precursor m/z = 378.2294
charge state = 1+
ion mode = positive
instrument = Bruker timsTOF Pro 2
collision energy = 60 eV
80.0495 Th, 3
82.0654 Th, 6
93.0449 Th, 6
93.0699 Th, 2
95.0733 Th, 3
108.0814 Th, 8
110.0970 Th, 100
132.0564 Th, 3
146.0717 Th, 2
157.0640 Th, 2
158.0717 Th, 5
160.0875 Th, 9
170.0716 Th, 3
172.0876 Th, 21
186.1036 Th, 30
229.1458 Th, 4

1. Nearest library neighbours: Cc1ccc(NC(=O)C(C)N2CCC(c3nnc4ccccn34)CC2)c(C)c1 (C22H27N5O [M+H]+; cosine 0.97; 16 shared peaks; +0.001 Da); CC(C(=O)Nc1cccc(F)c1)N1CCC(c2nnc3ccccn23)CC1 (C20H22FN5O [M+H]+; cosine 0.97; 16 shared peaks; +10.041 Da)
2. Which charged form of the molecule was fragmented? [M+H]+
3. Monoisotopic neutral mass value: 377.2216
4. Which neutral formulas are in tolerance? C22H27N5O (+1.5 ppm), C10H30F2N9O2P (-1.8 ppm), C14H28F5N5O (+1.9 ppm), C21H31NO5 (+5.0 ppm); 32 CHNOPSFCl formulas within 10 ppm
5. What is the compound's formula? C22H27N5O
6. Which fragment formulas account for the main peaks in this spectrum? 186.1036 C11H12N3+, 172.0876 C10H10N3+, 160.0875 C9H10N3+, 158.0717 C9H8N3+, 110.0970 C7H12N+, 108.0814 C7H10N+, 93.0449 C5H5N2+, 82.0654 C5H8N+
7. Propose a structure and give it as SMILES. Cc1cc(C)cc(NC(=O)C(C)N2CCC(c3nnc4ccccn34)CC2)c1
